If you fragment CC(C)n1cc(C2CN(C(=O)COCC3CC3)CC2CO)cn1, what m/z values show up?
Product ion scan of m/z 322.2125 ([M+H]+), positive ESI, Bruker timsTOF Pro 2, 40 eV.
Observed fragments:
1) {268.166, 13}
2) {226.119, 35}
3) {208.108, 7}
4) {192.150, 17}
5) {181.135, 15}
6) {175.124, 30}
7) {168.114, 11}
8) {163.124, 7}
9) {151.087, 9}
10) {150.103, 33}
11) {149.108, 8}
12) {139.087, 24}
13) {133.077, 100}
14) {123.092, 15}
15) {121.076, 35}
16) {107.061, 21}
17) {106.065, 9}
18) {100.076, 7}
19) {82.065, 7}
20) {81.045, 14}
Collision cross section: 185.9
